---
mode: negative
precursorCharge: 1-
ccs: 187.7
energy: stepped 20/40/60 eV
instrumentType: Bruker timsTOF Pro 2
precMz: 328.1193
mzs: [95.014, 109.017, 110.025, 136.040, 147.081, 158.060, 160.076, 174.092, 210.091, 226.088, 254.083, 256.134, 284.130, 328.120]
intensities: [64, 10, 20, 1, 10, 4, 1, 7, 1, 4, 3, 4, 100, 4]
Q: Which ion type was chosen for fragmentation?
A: [M-H]-
Q: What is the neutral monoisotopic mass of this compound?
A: 329.1263
Q: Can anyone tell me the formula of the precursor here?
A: C18H18NO5-
Q: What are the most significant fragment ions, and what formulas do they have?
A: 284.130 C17H18NO3-; 147.081 C10H11O-; 110.025 C5H4NO2-; 109.017 C5H3NO2-; 95.014 C5H3O2-
Q: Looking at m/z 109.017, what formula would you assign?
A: C5H3NO2-
Q: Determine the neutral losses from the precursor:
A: CO2 (carbon dioxide) to 284.130
Q: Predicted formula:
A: C18H19NO5
Q: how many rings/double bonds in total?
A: 10
Q: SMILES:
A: COc1ccc2c(c1)CC(C)N(C(=O)c1ccc(C(=O)O)o1)C2C
